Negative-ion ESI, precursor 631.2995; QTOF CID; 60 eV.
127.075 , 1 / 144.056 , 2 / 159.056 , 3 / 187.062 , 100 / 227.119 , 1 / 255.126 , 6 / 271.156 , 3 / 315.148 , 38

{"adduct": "[2M-H]-", "neutral_mass": "316.1535", "formula": "C16H20N4O3", "fragments": "315.148 C16H19N4O3-, 255.126 C14H15N4O-, 187.062 C9H7N4O-", "rdbe": "9", "name": "3,4-dimethyl-3-{[4-(1H-1,2,3-triazol-1-yl)phenyl]formamido}pentanoic acid", "smiles": "CC(C)C(C)(CC(=O)O)NC(=O)c1ccc(-n2ccnn2)cc1"}
